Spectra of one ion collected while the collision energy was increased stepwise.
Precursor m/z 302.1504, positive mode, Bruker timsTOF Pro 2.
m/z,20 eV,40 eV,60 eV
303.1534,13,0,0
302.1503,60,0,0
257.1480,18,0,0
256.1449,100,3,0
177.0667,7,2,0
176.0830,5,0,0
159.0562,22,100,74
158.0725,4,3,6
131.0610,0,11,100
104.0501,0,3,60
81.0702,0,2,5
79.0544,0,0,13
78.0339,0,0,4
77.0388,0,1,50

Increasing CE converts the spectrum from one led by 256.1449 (C15H18N3O+) to one led by 131.0610 (C8H7N2+).
{"adduct": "[M+H]+", "fragments": "256.1449 C15H18N3O+, 159.0562 C9H7N2O+, 131.0610 C8H7N2+, 104.0501 C7H6N+, 79.0544 C6H7+, 77.0388 C6H5+", "formula": "C16H19N3O3", "smiles": "c1cc(C)cc2nc(C(=O)NC3(C(=O)O)CCCCC3)cn12", "name": "1-{7-methylimidazo[1,2-a]pyridine-2-amido}cyclohexane-1-carboxylic acid"}
